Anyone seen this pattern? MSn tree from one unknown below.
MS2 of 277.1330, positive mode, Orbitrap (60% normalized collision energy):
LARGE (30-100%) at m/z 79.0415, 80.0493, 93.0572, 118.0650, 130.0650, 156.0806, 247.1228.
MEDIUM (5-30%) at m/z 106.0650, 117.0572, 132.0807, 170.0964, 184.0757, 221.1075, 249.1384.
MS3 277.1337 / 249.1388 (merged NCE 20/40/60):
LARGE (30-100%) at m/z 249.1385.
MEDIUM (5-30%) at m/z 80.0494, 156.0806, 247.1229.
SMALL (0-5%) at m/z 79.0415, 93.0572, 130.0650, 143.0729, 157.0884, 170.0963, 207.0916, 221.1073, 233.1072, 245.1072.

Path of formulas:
C18H17N2O+, minus CO gives C17H17N2+
What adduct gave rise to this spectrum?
[M+H]+
What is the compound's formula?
C18H16N2O
Any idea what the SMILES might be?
c1cnccc1C=C1CCCC(=Cc2ccncc2)C1=O
What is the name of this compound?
SC66
